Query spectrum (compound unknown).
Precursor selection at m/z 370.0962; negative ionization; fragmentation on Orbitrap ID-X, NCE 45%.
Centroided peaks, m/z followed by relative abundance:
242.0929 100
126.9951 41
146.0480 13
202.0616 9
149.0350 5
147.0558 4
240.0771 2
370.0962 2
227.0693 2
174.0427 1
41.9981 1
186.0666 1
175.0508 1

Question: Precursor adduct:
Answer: [M-H]-
Question: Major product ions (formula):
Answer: 242.0929 C13H12N3O2-, 202.0616 C10H8N3O2-, 147.0558 C8H7N2O-, 126.9951 C6H4ClO-
Question: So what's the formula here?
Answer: C19H18ClN3O3
Question: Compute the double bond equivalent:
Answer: 12
Question: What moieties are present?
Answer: amide, benzene ring, pyrrolidine, imidazole, aryl chloride
Question: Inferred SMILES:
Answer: Cn1c(=O)[nH]c2cc(C(=O)N3CCC(Oc4ccccc4Cl)C3)ccc21
